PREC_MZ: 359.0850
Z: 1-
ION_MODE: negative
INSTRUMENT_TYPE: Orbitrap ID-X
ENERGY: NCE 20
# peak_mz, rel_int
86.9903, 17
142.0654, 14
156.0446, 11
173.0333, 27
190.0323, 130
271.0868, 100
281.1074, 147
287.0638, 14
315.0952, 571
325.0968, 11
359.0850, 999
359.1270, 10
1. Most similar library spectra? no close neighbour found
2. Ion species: [M-H]-
3. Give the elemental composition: C21H16N2O2S
4. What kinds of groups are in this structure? lactam, thioether, benzene ring
5. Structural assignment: CC1SC2(C(=O)Nc3ccccc32)N(c2ccc3ccccc3c2)C1=O
